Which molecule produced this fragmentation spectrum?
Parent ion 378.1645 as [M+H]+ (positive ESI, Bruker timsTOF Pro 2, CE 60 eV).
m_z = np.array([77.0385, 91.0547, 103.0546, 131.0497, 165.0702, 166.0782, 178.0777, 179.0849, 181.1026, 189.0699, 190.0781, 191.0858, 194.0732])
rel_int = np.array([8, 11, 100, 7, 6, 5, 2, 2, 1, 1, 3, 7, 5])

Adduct [M+H]+ -> M = 378.1645 - 1.0073 = 377.1572 Da
90 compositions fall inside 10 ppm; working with C22H23N3OS (+2.8 ppm; RDBE 13).
Working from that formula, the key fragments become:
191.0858 C15H11+, loss of C7H13N3OS
131.0497 C9H7O+, loss of C13H17N3S
103.0546 C8H7+, loss of C14H17N3OS
91.0547 C7H7+, loss of C15H17N3OS; benzyl/tropylium
77.0385 C6H5+, loss of C16H19N3OS; phenyl
Cleavage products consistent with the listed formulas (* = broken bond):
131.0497 *CCc1ccccc1C(*)=O
103.0546 *CCc1ccccc1
91.0547 *Cc1ccccc1
77.0385 *c1ccccc1
The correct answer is 1-[2-(2-phenylethyl)benzoyl]-4-(1,3-thiazol-2-yl)piperazine, C22H23N3OS, SMILES O=C(c1ccccc1CCc1ccccc1)N1CCN(c2nccs2)CC1.
